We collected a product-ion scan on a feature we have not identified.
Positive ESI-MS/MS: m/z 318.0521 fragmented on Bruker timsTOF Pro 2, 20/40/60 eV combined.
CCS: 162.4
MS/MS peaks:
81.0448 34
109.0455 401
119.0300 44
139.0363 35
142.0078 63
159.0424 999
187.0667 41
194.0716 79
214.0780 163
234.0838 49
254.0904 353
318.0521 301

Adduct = [M+H]+
Fragments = 159.0424 C8H6F3+, 81.0448 C4H5N2+
Formula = C12H10F3N3O2S
Rdbe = 8
Smiles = O=S(=O)(Cc1ccccc1C(F)(F)F)Nc1cnccn1
